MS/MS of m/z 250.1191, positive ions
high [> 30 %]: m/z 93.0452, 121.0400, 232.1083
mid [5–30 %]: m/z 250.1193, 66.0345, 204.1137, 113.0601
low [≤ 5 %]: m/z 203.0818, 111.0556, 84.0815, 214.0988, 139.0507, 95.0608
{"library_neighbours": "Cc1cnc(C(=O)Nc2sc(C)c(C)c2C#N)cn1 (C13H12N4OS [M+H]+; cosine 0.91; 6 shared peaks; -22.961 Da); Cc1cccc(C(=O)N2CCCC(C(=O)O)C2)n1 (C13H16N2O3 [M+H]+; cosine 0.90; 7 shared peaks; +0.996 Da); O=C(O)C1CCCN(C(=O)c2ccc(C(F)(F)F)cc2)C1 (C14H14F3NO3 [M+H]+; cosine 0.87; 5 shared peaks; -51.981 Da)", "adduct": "[M+H]+", "formula": "C12H15N3O3", "fragments": "232.1083 C12H14N3O2+, 121.0400 C6H5N2O+, 93.0452 C5H5N2+", "neutral_losses": "H2O (water) to 232.1083", "name": "1-(5-methylpyrazine-2-carbonyl)piperidine-3-carboxylic acid", "smiles": "Cc1cnc(C(=O)N2CCCC(C(=O)O)C2)cn1", "instrument": "Bruker timsTOF Pro 2", "collision_energy": "stepped 20/40/60 eV", "ccs": "152.8"}
